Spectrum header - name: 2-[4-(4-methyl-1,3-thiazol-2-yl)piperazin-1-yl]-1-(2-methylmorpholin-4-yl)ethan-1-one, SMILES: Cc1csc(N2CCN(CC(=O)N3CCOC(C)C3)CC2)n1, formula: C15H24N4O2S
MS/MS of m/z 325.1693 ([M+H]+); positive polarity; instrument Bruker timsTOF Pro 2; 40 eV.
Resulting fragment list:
141.049[100] C6H9N2S+|82.065[53] C5H8N+|196.091[48] C9H14N3S+|115.033[45] C4H7N2S+|167.064[17] C8H11N2S+|80.050[14] C5H6N+|153.048[8] C7H9N2S+|114.092[6] C6H12NO+|139.033[5] C6H7N2S+|114.037[4]|127.033[4] C5H7N2S+|155.052[3]|198.088[3]|185.128[2] C9H17N2O2+
